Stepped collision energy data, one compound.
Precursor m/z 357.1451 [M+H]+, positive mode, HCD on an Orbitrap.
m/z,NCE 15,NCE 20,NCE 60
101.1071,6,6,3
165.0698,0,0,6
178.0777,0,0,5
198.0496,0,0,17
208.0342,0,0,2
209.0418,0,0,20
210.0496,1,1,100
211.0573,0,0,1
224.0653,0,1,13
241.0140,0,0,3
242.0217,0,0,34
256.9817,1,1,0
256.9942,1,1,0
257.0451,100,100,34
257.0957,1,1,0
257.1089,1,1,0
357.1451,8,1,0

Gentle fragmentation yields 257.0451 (C15H13S2+) as the main ion, while stronger fragmentation makes 210.0496 (C14H10S+) the main ion.
fragments	257.0451 C15H13S2+, 242.0217 C14H10S2+, 224.0653 C15H12S+, 210.0496 C14H10S+, 209.0418 C14H9S+, 198.0496 C13H10S+
formula	C20H24N2S2
smiles	CSc1ccc2c(c1)C(N1CCN(C)CC1)Cc1ccccc1S2
